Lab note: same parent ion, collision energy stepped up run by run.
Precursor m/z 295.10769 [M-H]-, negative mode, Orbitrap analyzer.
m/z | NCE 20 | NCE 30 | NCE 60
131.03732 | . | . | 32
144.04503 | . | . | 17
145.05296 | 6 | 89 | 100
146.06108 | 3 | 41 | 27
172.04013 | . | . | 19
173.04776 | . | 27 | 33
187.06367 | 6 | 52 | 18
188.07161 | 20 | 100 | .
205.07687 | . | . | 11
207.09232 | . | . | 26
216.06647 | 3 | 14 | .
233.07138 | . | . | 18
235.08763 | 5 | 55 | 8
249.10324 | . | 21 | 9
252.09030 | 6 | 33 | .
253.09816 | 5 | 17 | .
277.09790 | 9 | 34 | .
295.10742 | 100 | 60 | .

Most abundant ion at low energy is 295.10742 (C17H15N2O3-); at high energy it is 145.05296 (C9H7NO-).
Which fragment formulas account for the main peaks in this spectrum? 277.09790 C17H13N2O2-, 253.09816 C15H13N2O2-, 252.09030 C15H12N2O2-, 249.10324 C16H13N2O-, 235.08763 C15H11N2O-, 233.07138 C15H9N2O-, 216.06647 C12H10NO3-, 188.07161 C11H10NO2-
Chemical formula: C17H16N2O3
What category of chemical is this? Benzenoids > Phenols > 1-hydroxy-4-unsubstituted benzenoids
Predicted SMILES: Cc1noc(C)c1-c1cc(O)cc(C(O)c2cccnc2)c1
Putative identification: OXFBD04
